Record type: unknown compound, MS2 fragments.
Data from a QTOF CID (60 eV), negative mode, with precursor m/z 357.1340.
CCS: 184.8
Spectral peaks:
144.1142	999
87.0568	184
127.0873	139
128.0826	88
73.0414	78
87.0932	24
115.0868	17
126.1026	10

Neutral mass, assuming [M+HCOO]-: 357.1340 - 44.9982 = 312.1358 Da.
formula_candidates=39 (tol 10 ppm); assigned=C14H21ClN4O2; error=+1.6 ppm; rdbe=6
Here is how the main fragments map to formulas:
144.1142 C6H14N3O-, loss of C9H8ClNO3
128.0826 C5H10N3O-, loss of C10H12ClNO3
127.0873 C6H11N2O-, loss of C9H11ClN2O3
87.0568 C3H7N2O-, loss of C12H15ClN2O3
73.0414 C2H5N2O-, loss of C13H17ClN2O3
Hence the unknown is CC(C)(N)CNC(=O)CNC(=O)NCc1ccc(Cl)cc1, corresponding to C14H21ClN4O2.
